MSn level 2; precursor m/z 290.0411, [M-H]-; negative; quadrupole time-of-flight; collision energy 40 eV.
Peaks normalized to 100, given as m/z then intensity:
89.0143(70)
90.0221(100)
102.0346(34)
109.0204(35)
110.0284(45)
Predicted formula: C13H10FN3O2S. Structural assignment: O=S(=O)(Cc1ccc(C#N)cc1)Nc1ncccc1F.
